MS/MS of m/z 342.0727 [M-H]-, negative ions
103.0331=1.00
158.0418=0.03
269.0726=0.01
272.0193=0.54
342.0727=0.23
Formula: C14H15F2N3O3S
Groups: amide; lactam; thioether; benzene ring
Smiles: CN=C1SC(CC(=O)Nc2ccc(OC(F)F)cc2)C(=O)N1C
Instrument: Orbitrap ID-X
Collision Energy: NCE 15%
